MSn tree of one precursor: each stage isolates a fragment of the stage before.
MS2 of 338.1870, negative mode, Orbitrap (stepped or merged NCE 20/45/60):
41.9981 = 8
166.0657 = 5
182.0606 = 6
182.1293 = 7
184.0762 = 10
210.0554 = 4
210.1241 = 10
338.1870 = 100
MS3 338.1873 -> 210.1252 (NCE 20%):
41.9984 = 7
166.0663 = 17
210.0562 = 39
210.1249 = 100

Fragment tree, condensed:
C20H24N3O2- -(C10H8)-> C10H16N3O2-
{"adduct": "[M-H]-", "formula": "C20H25N3O2", "smiles": "C(NC(=O)CNC(=O)c1ccc2ccccc2c1)C1CCN(C)CC1"}
